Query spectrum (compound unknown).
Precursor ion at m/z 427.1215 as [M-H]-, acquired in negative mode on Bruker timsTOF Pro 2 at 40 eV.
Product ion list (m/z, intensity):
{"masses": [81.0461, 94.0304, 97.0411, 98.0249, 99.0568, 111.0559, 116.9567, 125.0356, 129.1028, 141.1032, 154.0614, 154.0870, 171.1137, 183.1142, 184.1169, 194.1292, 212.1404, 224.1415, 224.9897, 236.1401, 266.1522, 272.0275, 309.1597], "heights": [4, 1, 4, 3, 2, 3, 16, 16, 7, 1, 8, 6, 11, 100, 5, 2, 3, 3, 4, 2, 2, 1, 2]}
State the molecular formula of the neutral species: C18H25ClN4O4S. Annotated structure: CC(=O)NC(C(=O)N1CC(CNC(=O)c2cc(Cl)cs2)(C(N)=O)C1)C(C)(C)C. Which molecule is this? 3-{[(4-chlorothiophen-2-yl)formamido]methyl}-1-[(2R)-2-acetamido-3,3-dimethylbutanoyl]azetidine-3-carboxamide.
